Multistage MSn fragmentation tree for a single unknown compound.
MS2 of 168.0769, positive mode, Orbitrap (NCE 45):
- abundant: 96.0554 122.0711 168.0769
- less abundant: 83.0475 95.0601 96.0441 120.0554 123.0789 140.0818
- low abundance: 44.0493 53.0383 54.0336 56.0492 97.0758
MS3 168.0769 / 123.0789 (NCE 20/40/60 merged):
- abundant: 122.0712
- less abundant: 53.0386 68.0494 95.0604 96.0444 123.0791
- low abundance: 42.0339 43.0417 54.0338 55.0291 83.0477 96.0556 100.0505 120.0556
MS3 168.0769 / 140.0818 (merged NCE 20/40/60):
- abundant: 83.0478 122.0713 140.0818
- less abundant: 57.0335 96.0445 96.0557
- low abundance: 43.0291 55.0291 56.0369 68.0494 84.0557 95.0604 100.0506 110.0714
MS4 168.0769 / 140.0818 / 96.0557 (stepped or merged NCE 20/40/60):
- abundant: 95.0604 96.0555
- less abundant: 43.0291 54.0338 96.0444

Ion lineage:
C7H10N3O2+, minus CHO2 gives C6H9N3+
C7H10N3O2+, minus CO gives C6H10N3O+, minus C2H4O gives C4H6N3+
Which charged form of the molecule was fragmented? [M+H]+
What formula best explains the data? C7H9N3O2
Annotation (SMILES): O=C(O)C1CCCc2ncnn21
